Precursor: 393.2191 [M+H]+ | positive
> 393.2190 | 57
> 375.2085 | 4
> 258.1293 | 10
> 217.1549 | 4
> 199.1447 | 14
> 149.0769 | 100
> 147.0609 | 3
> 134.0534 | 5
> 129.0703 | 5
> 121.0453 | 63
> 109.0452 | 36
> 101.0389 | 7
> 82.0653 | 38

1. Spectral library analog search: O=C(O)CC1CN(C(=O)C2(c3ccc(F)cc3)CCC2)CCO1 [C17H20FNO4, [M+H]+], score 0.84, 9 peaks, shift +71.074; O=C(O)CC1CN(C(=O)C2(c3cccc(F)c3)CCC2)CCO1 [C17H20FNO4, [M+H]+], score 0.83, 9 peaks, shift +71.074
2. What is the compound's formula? C21H29FN2O4
3. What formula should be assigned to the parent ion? C21H30FN2O4+
4. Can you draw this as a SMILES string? CC(C)C(O)C(=O)NCC1(O)CCN(C(=O)C2(c3ccc(F)cc3)CCC2)C1
5. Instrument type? Bruker timsTOF Pro 2
6. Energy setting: 20/40/60 eV combined
7. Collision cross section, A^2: 192.9
